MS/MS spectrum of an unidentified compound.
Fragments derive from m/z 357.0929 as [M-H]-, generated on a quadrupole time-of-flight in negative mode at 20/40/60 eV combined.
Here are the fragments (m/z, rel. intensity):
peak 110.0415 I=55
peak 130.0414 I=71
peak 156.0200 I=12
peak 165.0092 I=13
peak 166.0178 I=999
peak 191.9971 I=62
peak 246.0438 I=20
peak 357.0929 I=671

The [M-H]- assignment implies a neutral mass of 357.0929 + 1.0073 = 358.1002 Da.
Of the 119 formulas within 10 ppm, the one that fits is C18H16ClFN4O (+1.4 ppm, RDBE 12).
Major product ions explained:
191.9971 C8H3ClN3O-, loss of C10H12FN
166.0178 C7H5ClN3-, loss of C11H10FNO
130.0414 C7H4N3-, loss of C11H11ClFNO
110.0415 C6H5FN-, loss of C12H10ClN3O
Substructures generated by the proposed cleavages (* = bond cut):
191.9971 *C(=O)Nc1nc2c(Cl)cccc2[nH]1
166.0178 *Nc1nc2c(Cl)cccc2[nH]1
130.0414 *Nc1nc2c(*)cccc2[nH]1
110.0415 *N(*)c1ccccc1F
It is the C18H16ClFN4O compound drawn as [nH]1c(NC(=O)C2CCN(c3ccccc3F)C2)nc2c(Cl)cccc12.
